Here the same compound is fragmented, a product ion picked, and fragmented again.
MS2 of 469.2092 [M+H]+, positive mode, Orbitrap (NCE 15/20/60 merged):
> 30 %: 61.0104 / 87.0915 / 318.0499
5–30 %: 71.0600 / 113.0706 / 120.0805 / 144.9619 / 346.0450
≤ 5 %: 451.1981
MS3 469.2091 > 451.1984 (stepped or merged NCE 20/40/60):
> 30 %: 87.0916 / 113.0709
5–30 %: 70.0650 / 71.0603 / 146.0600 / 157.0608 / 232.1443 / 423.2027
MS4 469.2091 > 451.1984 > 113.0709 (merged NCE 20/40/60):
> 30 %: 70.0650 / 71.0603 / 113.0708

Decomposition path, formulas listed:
C24H29N4O6+ -(H2O)-> C24H27N4O5+ -(C19H18N2O4)-> C5H9N2O+
- Formula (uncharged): C24H28N4O6
- Deduced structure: O=C(O)C(Cc1ccccc1)NC(=O)N1CCN(C(=O)NC(Cc2ccccc2)C(=O)O)CC1
